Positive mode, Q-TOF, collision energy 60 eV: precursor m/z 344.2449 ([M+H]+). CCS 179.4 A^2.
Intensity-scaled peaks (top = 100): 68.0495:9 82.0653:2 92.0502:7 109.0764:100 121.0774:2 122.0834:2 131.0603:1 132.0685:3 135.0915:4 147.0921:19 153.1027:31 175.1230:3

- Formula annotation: C19H29N5O
- Propose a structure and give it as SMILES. Cc1nn(CCO)c(C)c1CNCc1cccnc1N1CCCCC1
